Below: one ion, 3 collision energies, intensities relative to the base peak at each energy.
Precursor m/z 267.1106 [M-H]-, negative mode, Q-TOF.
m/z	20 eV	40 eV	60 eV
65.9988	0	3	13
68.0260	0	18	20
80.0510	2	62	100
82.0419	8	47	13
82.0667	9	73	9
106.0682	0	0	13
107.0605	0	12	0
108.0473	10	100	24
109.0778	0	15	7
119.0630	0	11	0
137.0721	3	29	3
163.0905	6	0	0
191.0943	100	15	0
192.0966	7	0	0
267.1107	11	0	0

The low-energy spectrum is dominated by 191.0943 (C9H11N4O-), the high-energy spectrum by 80.0510 (C5H6N-).
Q: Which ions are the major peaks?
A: 191.0943 C9H11N4O-, 108.0473 C6H6NO-, 106.0682 C7H8N-, 82.0667 C5H8N-, 82.0419 C3H4N3-, 80.0510 C5H6N-, 68.0260 C2H2N3-
Q: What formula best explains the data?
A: C11H16N4O4
Q: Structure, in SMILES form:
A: COCC1(C(=O)O)CCCN1C(=O)c1cnnn1C
Q: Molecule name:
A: 2-(methoxymethyl)-1-(1-methyl-1H-1,2,3-triazole-5-carbonyl)pyrrolidine-2-carboxylic acid
